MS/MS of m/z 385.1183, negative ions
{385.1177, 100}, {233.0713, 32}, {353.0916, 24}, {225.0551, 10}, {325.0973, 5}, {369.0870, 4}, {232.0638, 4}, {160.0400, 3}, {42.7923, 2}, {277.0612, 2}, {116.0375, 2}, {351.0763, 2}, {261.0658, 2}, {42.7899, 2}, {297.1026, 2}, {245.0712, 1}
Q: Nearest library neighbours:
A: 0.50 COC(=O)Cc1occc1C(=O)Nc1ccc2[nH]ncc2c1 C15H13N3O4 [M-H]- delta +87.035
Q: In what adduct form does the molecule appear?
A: [M-H]-
Q: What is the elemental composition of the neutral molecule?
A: C23H18N2O4
Q: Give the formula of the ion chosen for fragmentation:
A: C23H17N2O4-
Q: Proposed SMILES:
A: COc1ccccc1-n1c(C=Cc2ccc(O)c(O)c2)nc2ccccc2c1=O
Q: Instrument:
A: Orbitrap ID-X
Q: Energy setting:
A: NCE 20/45/60 merged
